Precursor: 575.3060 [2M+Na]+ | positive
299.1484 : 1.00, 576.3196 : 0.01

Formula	C14H20N4O2
Instrument	Bruker timsTOF Pro 2
Collision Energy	20 eV
Ccs	286.1
